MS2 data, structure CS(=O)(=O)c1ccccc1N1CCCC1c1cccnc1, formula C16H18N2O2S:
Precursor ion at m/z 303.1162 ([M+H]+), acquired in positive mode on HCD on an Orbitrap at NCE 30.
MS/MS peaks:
{"peakList": [[132.0807, 100.0, "C9H10N+"], [130.0651, 69.8, "C9H8N+"], [303.1165, 31.6, "C16H19N2O2S+"], [119.0729, 16.6, "C8H9N+"], [117.0573, 11.9, "C8H7N+"], [106.0650, 11.4, "C7H8N+"], [224.0742, 7.6, "C11H14NO2S+"], [184.0428, 5.8, "C8H10NO2S+"], [80.0493, 5.4, "C5H6N+"], [223.1232, 4.3, "C15H15N2+"], [120.0807, 4.0, "C8H10N+"], [118.0650, 2.5, "C8H8N+"]]}
